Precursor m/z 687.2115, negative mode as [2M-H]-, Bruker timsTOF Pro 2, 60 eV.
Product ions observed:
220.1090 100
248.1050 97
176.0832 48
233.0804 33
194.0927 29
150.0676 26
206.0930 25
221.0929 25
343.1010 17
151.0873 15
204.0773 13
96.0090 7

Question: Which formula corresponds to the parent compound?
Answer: C14H15F3N4O3
Question: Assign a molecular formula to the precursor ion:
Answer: C28H29F6N8O6-
Question: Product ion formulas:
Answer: 206.0930 C10H12N3O2-; 194.0927 C9H12N3O2-; 176.0832 C9H10N3O-; 151.0873 C8H11N2O-; 150.0676 C7H8N3O-
Question: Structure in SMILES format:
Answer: FC(F)(F)c1cc(CNC(=O)c2n[nH]c3c2CC(C)OC3C)on1
